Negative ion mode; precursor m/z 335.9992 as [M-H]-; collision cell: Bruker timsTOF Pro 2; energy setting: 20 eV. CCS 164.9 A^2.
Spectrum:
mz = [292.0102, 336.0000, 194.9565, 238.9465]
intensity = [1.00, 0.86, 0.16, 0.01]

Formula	C13H12BrN3O3
Fragments	292.0102 C12H11BrN3O-, 194.9565 C7H4BrN2-
Smiles	C1CCC(C(=O)O)N1C(=O)c1n[nH]c2ccc(Br)cc12
